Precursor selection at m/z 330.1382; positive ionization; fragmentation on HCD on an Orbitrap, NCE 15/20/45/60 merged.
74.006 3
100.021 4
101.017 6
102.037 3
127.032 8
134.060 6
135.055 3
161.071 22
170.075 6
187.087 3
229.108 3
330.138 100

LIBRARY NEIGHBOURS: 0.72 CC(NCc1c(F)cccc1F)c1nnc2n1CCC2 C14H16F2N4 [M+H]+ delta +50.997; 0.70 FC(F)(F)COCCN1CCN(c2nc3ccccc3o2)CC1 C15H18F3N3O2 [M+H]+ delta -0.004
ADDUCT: [M+H]+
NEUTRAL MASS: 329.1310
FORMULA: C16H19N5OS
SMILES: CC(C)c1nsc(N2CCN(c3nc4ccccc4o3)CC2)n1
